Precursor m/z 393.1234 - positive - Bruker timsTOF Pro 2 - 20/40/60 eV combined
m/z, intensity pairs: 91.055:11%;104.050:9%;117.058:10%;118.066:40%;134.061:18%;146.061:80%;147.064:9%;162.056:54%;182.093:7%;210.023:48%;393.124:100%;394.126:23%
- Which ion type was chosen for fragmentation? [M+H]+
- Formula: C17H20N4O5S
- Structure, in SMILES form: CCc1nnc(C2CN(S(=O)(=O)c3ccc4c(c3)CCC(=O)N4)CCO2)o1
